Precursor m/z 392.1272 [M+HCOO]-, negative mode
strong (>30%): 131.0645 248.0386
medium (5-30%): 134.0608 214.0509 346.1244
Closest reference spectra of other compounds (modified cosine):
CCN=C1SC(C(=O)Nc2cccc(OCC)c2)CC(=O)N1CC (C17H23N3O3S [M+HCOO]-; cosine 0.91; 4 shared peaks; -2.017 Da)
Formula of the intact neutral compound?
C17H21N3O3S
Identify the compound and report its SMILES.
S1C(=NCC)N(CC)C(=O)C1CC(=O)Nc1ccc(C(C)=O)cc1
Instrument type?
Orbitrap ID-X
Collision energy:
30% (normalized)
